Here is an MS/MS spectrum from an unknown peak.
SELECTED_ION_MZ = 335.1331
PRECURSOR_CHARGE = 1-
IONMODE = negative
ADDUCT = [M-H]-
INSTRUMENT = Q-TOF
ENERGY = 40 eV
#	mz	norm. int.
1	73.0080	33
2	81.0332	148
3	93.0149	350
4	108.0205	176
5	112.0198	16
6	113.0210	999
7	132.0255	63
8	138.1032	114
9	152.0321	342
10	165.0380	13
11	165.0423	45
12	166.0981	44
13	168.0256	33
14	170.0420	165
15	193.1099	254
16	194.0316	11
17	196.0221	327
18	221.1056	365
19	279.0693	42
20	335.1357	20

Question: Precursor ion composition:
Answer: C16H17F2N4O2-
Question: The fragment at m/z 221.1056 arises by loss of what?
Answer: C6H4F2
Question: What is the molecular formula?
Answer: C16H18F2N4O2
Question: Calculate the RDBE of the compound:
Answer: 9
Question: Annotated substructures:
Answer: amide, benzene ring, pyrazole, aryl fluoride
Question: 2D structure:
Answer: O=C(NCC(=O)Nc1cnn(C(C)(C)C)c1)c1cc(F)cc(F)c1
Question: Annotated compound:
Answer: N-(1-tert-butyl-1H-pyrazol-4-yl)-2-[(3,5-difluorophenyl)formamido]acetamide
